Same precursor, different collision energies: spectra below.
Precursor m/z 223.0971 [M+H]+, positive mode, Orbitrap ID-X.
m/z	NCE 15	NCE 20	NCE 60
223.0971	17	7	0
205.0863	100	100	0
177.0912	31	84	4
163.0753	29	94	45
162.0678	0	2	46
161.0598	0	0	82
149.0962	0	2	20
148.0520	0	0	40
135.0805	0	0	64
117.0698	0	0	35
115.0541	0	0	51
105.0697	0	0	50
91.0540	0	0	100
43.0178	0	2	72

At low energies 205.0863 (C12H13O3+) dominates the spectrum; 91.0540 (C7H7+) does so at high energies.
Interpreted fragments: 205.0863 C12H13O3+; 177.0912 C11H13O2+; 163.0753 C10H11O2+; 162.0678 C10H10O2+; 161.0598 C10H9O2+; 149.0962 C10H13O+; 148.0520 C9H8O2+; 135.0805 C9H11O+
Anyone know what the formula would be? C12H14O4
Chemical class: Azaphilones
Structure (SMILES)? CC1=CC2=C(C)C(=O)C(C)(O)C(O)C2=CO1
